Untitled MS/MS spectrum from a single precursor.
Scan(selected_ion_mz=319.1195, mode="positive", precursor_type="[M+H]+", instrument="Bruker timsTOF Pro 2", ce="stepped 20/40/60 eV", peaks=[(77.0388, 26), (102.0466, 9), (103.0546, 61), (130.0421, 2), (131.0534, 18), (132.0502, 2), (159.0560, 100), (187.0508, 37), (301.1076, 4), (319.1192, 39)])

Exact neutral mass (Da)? 318.1117. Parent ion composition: C18H15N4O2+. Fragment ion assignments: 301.1076 C18H13N4O+; 187.0508 C10H7N2O2+; 159.0560 C9H7N2O+; 77.0388 C6H5+. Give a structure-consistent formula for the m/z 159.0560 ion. C9H7N2O+. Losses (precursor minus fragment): H2O (water) to 301.1076. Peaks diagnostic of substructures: 77.0388 = phenyl. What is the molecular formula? C18H14N4O2. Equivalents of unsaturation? 14. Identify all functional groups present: amide; nitrile; benzene ring. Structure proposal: Cc1ccc(C#N)cc1NC(=O)Cc1n[nH]c(=O)c2ccccc12. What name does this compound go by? N-(5-cyano-2-methylphenyl)-2-(4-oxo-3,4-dihydrophthalazin-1-yl)acetamide.
